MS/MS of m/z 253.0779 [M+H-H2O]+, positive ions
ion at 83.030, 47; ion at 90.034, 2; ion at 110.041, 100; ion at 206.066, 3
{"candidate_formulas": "C17H15ClO (+0.2 ppm), C15H11FN2O2 (+2.7 ppm), C14H16ClFO2 (-4.1 ppm); 29 CHNOPSFCl formulas within 10 ppm", "formula": "C15H11FN2O2", "smiles": "c1cccc2occ(C(=O)NCc3ncccc3F)c12", "name": "N-[(3-fluoropyridin-2-yl)methyl]-1-benzofuran-3-carboxamide", "instrument": "Bruker timsTOF Pro 2", "collision_energy": "40 eV", "ccs": "151.9"}
